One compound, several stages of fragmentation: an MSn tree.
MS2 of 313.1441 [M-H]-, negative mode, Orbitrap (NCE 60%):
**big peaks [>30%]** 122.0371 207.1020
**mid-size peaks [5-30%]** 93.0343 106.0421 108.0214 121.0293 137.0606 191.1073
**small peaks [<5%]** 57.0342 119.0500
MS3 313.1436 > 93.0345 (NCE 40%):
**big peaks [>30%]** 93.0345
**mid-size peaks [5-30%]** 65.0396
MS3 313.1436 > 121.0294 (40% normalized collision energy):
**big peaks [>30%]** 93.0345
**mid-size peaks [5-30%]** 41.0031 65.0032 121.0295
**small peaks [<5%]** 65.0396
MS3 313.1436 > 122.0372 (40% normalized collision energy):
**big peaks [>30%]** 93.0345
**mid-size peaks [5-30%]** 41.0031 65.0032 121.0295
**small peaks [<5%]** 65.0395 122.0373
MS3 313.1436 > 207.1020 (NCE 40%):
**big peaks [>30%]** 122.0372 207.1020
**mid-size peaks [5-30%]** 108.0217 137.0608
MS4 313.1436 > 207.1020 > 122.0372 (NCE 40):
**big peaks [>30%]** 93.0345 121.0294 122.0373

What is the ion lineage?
C19H21O4- -(C13H16O3)-> C6H5O-
C19H21O4- -(C12H16O2)-> C7H5O2-
C19H21O4- -(C12H15O2)-> C7H6O2-
C19H21O4- -(C7H6O)-> C12H15O3- -(C5H9O)-> C7H6O2-
FORMULA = C19H22O4
CLASS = Linear diarylheptanoids
SMILES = O=C(CCCCc1ccc(O)cc1)CCc1ccc(O)c(O)c1
NAME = 1-(3,4-dihydroxyphenyl)-7-(4-hydroxyphenyl)heptan-3-one
